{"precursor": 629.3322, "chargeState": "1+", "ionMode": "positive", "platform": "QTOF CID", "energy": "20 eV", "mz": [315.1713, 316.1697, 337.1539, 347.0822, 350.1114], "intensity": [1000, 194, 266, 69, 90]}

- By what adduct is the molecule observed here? [2M+H]+
- Formula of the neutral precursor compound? C18H22N2O3
- Annotate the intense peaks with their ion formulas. 315.1713 C18H23N2O3+
